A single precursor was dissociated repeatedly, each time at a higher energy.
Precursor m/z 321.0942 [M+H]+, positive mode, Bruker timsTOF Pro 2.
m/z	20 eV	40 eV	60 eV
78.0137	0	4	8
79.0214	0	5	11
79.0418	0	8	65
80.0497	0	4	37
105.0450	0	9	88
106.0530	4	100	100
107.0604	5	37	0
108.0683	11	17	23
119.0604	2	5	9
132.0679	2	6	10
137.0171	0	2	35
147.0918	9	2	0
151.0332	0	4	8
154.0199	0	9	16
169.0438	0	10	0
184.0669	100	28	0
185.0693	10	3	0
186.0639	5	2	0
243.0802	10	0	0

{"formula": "C12H20N2O4S2", "smiles": "COC(C)CS(=O)(=O)Nc1ccccc1N=S(C)(C)=O"}
